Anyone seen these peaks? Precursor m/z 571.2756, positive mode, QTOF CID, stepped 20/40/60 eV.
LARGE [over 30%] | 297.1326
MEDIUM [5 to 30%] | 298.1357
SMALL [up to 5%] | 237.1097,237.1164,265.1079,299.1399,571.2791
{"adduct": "[2M+Na]+", "neutral_mass": "274.1430", "formula": "C14H18N4O2", "fragments": "297.1326 C14H18N4NaO2+"}
